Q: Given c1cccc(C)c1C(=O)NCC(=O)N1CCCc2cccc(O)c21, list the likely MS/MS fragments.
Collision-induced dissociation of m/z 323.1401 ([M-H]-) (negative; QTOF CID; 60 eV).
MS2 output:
+++ 30-100%: 120.0458 [C7H6NO-]	148.0767 [C9H10NO-]
++ 5-30%: 132.0454 [C8H6NO-]	144.0452 [C9H6NO-]	146.0610 [C9H8NO-]
+ 0-5%: 128.0509 [C9H6N-]
